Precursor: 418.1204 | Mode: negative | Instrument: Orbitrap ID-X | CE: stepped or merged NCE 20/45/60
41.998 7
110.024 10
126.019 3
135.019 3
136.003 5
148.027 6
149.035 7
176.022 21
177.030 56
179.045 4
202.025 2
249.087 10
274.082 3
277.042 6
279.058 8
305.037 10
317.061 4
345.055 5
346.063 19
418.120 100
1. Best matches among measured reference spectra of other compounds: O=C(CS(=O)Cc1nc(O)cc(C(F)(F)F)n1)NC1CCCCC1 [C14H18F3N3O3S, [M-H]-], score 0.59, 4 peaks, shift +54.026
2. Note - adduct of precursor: [M-H]-
3. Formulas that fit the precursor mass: C20H31Cl2NS2 (+0.4 ppm), C15H28ClF2N3O2S2 (-0.7 ppm), C16H32ClFNO2PS2 (-1.9 ppm), C17H32Cl2FNOS2 (-2.3 ppm), C20H19F2N3O5 (-3.8 ppm); 97 CHNOPSFCl formulas within 5 ppm
4. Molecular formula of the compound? C20H19F2N3O5
5. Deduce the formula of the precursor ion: C20H18F2N3O5-
6. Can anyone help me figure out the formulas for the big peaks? 249.087 C12H13N2O4-; 177.030 C8H5N2O3-; 176.022 C8H4N2O3-; 110.024 C5H4NO2-; 41.998 CNO-
7. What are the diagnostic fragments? 41.998 = cyanate
8. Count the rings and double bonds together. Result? 12
9. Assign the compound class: Organoheterocyclic compounds > Pyridines and derivatives > Pyridinecarboxylic acids and derivatives
10. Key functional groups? amide; lactam; benzene ring; pyridine; aryl fluoride
11. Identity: Dolutegravir
12. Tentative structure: CC1CCOC2Cn3cc(C(=O)NCc4ccc(F)cc4F)c(=O)c(O)c3C(=O)N12
